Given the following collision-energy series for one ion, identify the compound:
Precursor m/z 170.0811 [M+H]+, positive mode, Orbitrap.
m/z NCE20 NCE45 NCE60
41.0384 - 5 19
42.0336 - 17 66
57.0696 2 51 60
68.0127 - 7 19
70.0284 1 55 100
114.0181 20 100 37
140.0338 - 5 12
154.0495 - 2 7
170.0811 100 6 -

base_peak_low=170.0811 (C8H12NO3+); base_peak_high=70.0284 (C3H4NO+)
1. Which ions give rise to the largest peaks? 140.0338 C6H6NO3+; 114.0181 C4H4NO3+; 70.0284 C3H4NO+; 68.0127 C3H2NO+; 57.0696 C4H9+; 42.0336 C2H4N+; 41.0384 C3H5+
2. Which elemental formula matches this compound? C8H11NO3
3. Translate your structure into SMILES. CC(C)(C)c1ncc(C(=O)O)o1
